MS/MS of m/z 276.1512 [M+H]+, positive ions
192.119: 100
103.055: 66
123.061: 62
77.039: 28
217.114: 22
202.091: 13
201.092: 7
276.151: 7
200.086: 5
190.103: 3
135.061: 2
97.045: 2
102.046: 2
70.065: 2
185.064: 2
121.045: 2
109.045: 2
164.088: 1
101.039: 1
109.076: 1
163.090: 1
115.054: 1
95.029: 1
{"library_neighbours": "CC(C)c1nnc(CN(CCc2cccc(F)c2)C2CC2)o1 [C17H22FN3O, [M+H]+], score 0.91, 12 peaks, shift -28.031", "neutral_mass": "275.1434", "formula": "C15H18FN3O", "diagnostic_ions": "77.039 = phenyl", "smiles": "Cc1nnc(CN(CCc2cccc(F)c2)C2CC2)o1", "instrument": "Bruker timsTOF Pro 2", "collision_energy": "stepped 20/40/60 eV", "ccs": "162.2"}
